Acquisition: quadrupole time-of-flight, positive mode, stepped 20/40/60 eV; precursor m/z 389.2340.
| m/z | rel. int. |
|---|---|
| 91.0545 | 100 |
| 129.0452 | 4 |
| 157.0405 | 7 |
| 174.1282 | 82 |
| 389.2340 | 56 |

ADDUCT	[M+H]+
FORMULA	C24H28N4O
FRAGMENTS	174.1282 C12H16N+; 157.0405 C9H5N2O+; 129.0452 C8H5N2+; 91.0545 C7H7+
DIAGNOSTIC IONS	91.0545 = benzyl/tropylium
GROUPS	amide; tertiary amine; benzene ring; piperidine
SMILES	CCCN(C(=O)c1cccc2nccnc12)C1CCN(Cc2ccccc2)CC1
